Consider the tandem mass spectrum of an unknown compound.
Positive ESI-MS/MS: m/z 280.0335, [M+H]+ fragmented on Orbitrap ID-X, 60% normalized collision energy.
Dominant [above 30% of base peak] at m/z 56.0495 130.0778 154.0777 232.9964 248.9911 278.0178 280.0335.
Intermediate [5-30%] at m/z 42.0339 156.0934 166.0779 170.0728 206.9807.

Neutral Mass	279.0259
Precursor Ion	C13H15BrNO+
Formula	C13H14BrNO
Smiles	O=C1c2cc(Br)ccc2CC12CCNCC2
